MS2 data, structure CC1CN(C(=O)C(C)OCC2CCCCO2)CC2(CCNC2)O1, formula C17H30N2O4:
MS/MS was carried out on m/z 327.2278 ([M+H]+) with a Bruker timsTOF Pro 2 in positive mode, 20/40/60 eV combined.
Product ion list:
79.055	3	C6H7+
81.071	12	C6H9+
82.066	28	C5H8N+
99.081	12	C6H11O+
143.107	5	C8H15O2+
148.097	2
154.123	3	C9H16NO+
157.134	3	C8H17N2O+
228.160	6	C12H22NO3+
229.157	4	C11H21N2O3+
246.171	14	C12H24NO4+
327.228	100	C17H31N2O4+
